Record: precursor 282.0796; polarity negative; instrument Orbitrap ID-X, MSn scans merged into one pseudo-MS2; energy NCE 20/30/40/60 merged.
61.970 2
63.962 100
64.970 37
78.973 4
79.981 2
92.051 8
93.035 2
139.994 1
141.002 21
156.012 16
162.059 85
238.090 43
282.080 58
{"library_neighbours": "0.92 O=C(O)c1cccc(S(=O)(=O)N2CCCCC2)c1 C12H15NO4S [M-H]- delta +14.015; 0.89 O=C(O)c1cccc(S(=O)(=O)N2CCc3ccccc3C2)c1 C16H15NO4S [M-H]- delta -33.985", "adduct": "[M-H]-", "neutral_mass": "283.0878", "candidate_formulas": "C7H18N5O3PS (+0.3 ppm), C16H14ClN3 (-2.6 ppm), C13H17NO4S (-3.4 ppm); 13 CHNOPSFCl formulas within 5 ppm", "formula": "C13H17NO4S", "groups": "carboxylic acid, sulfonamide, benzene ring", "smiles": "O=C(O)c1cccc(S(=O)(=O)N2CCCCCC2)c1"}
